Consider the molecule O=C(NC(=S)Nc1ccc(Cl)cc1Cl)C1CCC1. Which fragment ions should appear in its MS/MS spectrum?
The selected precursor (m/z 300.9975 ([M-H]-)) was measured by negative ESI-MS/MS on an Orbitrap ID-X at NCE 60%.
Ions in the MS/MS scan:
41.998 226 (CNO-)
57.975 93 (CNS-)
98.060 1000 (C5H8NO-)
123.995 34 (C6H3ClN-)
148.990 95
159.972 188 (C6H4Cl2N-)
182.978 60
184.967 225
